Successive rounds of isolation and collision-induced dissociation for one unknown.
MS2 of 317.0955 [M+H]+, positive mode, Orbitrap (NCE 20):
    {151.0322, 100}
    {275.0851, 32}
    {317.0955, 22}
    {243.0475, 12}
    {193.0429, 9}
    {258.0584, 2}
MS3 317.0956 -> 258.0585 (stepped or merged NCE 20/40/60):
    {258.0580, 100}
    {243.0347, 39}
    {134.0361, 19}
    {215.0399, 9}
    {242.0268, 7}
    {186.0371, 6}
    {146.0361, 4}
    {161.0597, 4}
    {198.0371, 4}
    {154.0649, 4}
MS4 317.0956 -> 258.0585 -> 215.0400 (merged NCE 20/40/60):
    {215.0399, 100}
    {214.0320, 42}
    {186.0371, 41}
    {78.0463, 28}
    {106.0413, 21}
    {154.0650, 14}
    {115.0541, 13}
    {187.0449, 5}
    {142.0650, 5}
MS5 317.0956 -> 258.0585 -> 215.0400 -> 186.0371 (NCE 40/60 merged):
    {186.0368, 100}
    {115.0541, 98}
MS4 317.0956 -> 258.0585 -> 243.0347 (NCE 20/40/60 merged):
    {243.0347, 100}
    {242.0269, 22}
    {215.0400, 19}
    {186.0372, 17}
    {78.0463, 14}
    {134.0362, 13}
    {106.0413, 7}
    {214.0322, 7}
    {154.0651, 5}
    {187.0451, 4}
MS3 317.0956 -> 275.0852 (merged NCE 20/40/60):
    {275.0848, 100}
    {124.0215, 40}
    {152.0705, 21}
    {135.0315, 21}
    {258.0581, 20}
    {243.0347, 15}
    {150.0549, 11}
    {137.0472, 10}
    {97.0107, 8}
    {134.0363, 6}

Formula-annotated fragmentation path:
C16H17N2O3S+ -(C2H5NO)-> C14H12NO2S+ -(C2H3O)-> C12H9NOS+ -(CHO)-> C11H8NS+
C16H17N2O3S+ -(C2H5NO)-> C14H12NO2S+ -(CH3)-> C13H9NO2S+
C16H17N2O3S+ -(C2H2O)-> C14H15N2O2S+
What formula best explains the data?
C16H16N2O3S
Putative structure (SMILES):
COc1ccc(C2CC(c3ccsc3)=NN2C(C)=O)cc1O
